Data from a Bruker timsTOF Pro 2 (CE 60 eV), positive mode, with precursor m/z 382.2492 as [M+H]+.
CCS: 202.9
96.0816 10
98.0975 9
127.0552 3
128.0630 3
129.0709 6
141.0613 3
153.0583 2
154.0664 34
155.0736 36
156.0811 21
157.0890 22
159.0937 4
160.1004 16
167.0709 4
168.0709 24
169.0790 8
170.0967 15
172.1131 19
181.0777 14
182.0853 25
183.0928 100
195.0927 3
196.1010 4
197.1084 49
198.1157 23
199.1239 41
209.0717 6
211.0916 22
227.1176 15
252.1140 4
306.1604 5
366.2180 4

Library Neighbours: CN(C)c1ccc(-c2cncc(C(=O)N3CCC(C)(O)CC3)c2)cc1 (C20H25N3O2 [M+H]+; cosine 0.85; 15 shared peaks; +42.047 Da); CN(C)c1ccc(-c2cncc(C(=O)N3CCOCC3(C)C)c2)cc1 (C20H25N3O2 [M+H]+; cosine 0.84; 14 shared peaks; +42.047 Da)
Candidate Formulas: C14H33FN7O2P (+0.5 ppm), C23H31N3O2 (+0.8 ppm), C28H31N (-9.8 ppm); 33 CHNOPSFCl formulas within 10 ppm
Formula: C23H31N3O2
Precursor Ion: C23H32N3O2+
Fragments: 199.1239 C13H15N2+, 198.1157 C13H14N2+, 197.1084 C13H13N2+, 183.0928 C12H11N2+, 182.0853 C12H10N2+, 168.0709 C11H8N2+, 155.0736 C11H9N+, 154.0664 C11H8N+
Smiles: CCCOC1CCCN(C(=O)c2cncc(-c3ccc(N(C)C)cc3)c2)CC1
